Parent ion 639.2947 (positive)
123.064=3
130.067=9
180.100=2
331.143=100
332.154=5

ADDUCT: [2M+Na]+
NEUTRAL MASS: 308.1525
FORMULA: C19H20N2O2
GROUPS: amide, benzene ring, indole
SMILES: CCOc1ccccc1C(=O)N(C)Cc1cccc2[nH]ccc12
INSTRUMENT: Bruker timsTOF Pro 2
COLLISION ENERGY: 60 eV
CCS: 237.3
